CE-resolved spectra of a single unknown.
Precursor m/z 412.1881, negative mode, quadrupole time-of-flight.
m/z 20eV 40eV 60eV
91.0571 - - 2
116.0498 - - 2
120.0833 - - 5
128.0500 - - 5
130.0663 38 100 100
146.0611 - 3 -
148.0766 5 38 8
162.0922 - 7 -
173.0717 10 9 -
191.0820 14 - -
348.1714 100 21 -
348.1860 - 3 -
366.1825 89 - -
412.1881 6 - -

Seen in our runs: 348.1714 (C21H22N3O2-) tops the low-energy scan, 130.0663 (C9H8N-) tops the high-energy scan.
1. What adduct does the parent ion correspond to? [M+HCOO]-
2. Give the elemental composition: C21H25N3O3
3. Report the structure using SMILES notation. CN(C)C(=O)c1cccc(CCNC(=O)NC2c3ccccc3CC2O)c1
